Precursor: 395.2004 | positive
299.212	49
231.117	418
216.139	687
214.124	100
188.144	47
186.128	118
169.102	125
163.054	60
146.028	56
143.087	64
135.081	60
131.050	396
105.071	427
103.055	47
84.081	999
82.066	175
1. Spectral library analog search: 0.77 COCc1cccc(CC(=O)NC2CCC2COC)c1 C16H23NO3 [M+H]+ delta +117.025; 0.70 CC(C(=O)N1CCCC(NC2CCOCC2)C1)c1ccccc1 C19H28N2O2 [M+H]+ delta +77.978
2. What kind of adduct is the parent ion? [M+H]+
3. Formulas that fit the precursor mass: C19H28FN4O2P (-0.7 ppm), C20H30N2O4S (+1.3 ppm), C18H32F2N2OS2 (+1.8 ppm), C18H27FN6OS (-5.0 ppm); 86 CHNOPSFCl formulas within 10 ppm
4. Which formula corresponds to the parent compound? C20H30N2O4S
5. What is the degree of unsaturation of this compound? 7
6. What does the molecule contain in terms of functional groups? amide; methoxy; sulfonamide; benzene ring; piperidine
7. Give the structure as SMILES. COCc1cccc(CC(=O)N2CCCC(S(=O)(=O)NC3CCCC3)C2)c1
8. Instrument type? Bruker timsTOF Pro 2
9. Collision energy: 40 eV
10. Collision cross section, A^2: 196.4
